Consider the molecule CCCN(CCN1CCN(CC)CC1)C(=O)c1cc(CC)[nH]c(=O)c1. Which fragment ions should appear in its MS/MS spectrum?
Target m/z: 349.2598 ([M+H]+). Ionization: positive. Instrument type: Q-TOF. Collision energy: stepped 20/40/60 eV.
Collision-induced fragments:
#1 79.0552 (2) <C6H7+>
#2 94.0661 (2) <C6H8N+>
#3 122.0610 (8) <C7H8NO+>
#4 150.0561 (11) <C8H8NO2+>
#5 165.1031 (3) <C9H13N2O+>
#6 175.0874 (2) <C10H11N2O+>
#7 193.0981 (40) <C10H13N2O2+>
#8 235.1453 (100) <C13H19N2O2+>
#9 349.2602 (39) <C19H33N4O2+>
Collision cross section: 193.0
